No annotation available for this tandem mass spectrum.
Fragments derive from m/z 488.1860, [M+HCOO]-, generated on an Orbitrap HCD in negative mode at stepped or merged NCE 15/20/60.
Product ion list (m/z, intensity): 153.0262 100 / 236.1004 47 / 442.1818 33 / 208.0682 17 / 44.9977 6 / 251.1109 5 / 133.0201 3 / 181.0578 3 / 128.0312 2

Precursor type [M+HCOO]-; M(neutral) = 488.1860 - 44.9982 = 443.1878 Da.
Mass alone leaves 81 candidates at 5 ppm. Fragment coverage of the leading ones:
C21H31F2N3OS2 +0.3 ppm, 100%
C14H31FN7O4PS -0.4 ppm, 100%
C21H23F2N7O2 -0.7 ppm, 100%
C18H30ClN7O2S +1.7 ppm, 100%
Result: C21H23F2N7O2 (-0.7 ppm, RDBE 13). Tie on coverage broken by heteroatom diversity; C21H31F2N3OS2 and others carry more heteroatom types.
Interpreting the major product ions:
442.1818 C21H22F2N7O2-, loss of formic acid from the adduct (CH2O2)
251.1109 C12H13F2N4-, loss of C10H11N3O4
Record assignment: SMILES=CCOc1ccccc1NC(=O)N1CCN(Cc2nnnn2-c2ccc(F)c(F)c2)CC1; formula=C21H23F2N7O2
